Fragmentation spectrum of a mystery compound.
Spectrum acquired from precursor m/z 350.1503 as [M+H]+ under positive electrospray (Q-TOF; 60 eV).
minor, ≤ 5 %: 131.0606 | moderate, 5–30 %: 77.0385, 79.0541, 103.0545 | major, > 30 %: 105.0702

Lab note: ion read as [M+H]+, so M = 350.1503 - 1.0073 = 349.1430 Da.
Elemental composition C20H19N3O3 (+1.1 ppm, RDBE 13), picked from 65 formulas within 10 ppm.
Major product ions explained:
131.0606 C8H7N2+, loss of C12H13NO3
105.0702 C8H9+, loss of C12H11N3O3
103.0545 C8H7+, loss of C12H13N3O3
79.0541 C6H7+, loss of C14H13N3O3
77.0385 C6H5+, loss of C14H15N3O3; phenyl
Substructure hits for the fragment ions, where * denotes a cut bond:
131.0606 *c1cnc2ccccc2n1
105.0702 *Cc1ccccc1C
103.0545 *Cc1ccccc1C
79.0541 *c1ccccc1*
Result: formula C20H19N3O3, SMILES c1ccc2ncc(C(=O)N(CC(=O)OC)Cc3ccccc3C)nc2c1
